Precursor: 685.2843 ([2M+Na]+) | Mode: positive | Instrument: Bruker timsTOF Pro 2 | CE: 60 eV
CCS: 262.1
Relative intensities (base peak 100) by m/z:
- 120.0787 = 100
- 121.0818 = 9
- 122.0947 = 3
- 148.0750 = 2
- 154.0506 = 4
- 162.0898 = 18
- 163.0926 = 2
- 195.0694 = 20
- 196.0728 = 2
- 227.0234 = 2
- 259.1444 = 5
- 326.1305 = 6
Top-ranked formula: C16H21N5OS
Candidate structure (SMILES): Cc1cccc(-n2nnnc2SCC(=O)N2CCC(C)CC2)c1
